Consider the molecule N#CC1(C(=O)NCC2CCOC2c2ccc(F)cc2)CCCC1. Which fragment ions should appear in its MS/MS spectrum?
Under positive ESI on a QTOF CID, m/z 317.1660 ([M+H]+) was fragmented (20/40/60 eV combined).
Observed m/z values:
65.0387 (2)(C5H5+) 67.0543 (18)(C5H7+) 94.0655 (26)(C6H8N+) 108.0812 (3)(C7H10N+) 109.0455 (26)(C7H6F+)
115.0553 (2) 122.0607 (13) 133.0454 (20)(C9H6F+) 135.0610 (8)(C9H8F+) 139.0873 (4)
141.0705 (3)(C8H10FO+) 145.0452 (8)(C10H6F+) 146.0532 (87)(C10H7F+) 149.0763 (5)(C10H10F+) 151.0871 (24)(C8H11N2O+)
159.0612 (5)(C11H8F+) 161.0767 (100)(C11H10F+) 179.0871 (21)(C11H12FO+)
Collision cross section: 177.6
